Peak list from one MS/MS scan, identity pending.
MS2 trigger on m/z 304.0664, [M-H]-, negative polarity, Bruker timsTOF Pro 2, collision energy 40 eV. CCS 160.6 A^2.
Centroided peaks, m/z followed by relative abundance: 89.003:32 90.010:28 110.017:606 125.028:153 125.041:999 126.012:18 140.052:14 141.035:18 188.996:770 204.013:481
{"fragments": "204.013 C7H7FNO3S-, 125.041 C7H6FO-, 110.017 C6H3FO-", "formula": "C12H16FNO5S", "rdbe": "5", "smiles": "COc1cc(S(=O)(=O)NC(C(=O)O)C(C)C)ccc1F"}
